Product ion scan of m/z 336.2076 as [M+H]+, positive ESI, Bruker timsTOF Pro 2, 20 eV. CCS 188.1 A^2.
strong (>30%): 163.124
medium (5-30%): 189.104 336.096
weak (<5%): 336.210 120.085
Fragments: 189.104 C11H13N2O+; 163.124 C10H15N2+
Formula: C21H25N3O
Smiles: O=C(NCC1(c2ccccc2)CC1)N1CCN(c2ccccc2)CC1
